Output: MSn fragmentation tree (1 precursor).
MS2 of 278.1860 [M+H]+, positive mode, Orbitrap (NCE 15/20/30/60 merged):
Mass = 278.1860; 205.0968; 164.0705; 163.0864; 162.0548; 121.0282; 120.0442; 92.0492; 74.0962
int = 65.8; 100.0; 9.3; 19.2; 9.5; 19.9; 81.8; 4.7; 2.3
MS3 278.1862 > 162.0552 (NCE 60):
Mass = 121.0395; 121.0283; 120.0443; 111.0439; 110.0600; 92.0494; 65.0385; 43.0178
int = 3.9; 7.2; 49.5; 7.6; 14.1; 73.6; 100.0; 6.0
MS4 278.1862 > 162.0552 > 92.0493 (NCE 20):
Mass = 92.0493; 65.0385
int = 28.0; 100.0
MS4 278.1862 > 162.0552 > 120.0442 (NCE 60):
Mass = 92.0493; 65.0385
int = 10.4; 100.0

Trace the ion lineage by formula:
C15H24N3O2+ -(C6H16N2)-> C9H8NO2+ -(C3H2O2)-> C6H6N+
C15H24N3O2+ -(C6H16N2)-> C9H8NO2+ -(C2H2O)-> C7H6NO+
Which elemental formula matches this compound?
C15H23N3O2
Predicted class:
Benzoic acids and derivatives
Any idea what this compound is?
N-Acetylprocainamide
Enter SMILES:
CCN(CC)CCNC(=O)c1ccc(NC(C)=O)cc1
